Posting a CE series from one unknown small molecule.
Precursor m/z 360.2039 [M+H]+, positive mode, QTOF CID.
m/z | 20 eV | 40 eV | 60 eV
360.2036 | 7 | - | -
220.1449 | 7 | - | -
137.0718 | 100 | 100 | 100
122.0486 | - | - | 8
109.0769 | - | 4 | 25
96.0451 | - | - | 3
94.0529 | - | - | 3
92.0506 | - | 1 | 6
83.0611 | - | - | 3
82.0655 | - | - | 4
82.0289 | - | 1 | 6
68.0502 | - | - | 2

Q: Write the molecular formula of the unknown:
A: C18H25N5O3
Q: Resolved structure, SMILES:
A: CCc1nn(C)cc1C(=O)N1CCCCC1c1nnc(C2CCCO2)o1
